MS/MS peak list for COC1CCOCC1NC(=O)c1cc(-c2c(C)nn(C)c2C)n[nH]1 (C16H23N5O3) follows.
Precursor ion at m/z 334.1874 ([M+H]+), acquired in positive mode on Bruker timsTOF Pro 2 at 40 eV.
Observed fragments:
Intense (over 30%) at m/z 203.093, 147.092.
Moderate (5 to 30%) at m/z 132.068, 175.087.
Faint (up to 5%) at m/z 106.066, 131.062, 146.084, 77.039, 79.055.
CCS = 192.6
